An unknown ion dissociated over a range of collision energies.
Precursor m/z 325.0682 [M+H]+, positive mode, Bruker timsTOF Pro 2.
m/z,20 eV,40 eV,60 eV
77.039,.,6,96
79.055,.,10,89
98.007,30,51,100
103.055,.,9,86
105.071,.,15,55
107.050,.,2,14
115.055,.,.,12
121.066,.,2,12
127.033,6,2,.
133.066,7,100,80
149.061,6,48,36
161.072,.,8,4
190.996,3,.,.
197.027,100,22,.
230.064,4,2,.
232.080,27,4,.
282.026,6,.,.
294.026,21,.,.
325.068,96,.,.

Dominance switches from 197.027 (C9H9O3S+) to 98.007 (C4H4NS+) across the collision energy range.
FORMULA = C14H16N2O3S2
SMILES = C(c1nccs1)N(C)S(=O)(=O)c1ccc2c(c1)CC(C)O2
